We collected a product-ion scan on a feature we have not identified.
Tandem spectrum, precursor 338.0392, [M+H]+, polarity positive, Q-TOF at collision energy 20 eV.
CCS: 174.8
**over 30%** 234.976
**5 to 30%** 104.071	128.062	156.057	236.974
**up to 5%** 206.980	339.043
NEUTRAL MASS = 337.0314
PRECURSOR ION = C15H17BrNO3+
FRAGMENTS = 234.976 C11H8BrO+, 156.057 C11H8O+, 104.071 C4H10NO2+
FORMULA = C15H16BrNO3
RDBE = 8
GROUPS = carboxylic acid, amide, benzene ring, aryl bromide
NAME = (2S)-2-(1-{3-bromo-1H,1aH,6H,6aH-cyclopropa[a]inden-1-yl}-N-methylformamido)propanoic acid
SMILES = CC(C(=O)O)N(C)C(=O)C1C2Cc3ccc(Br)cc3C21
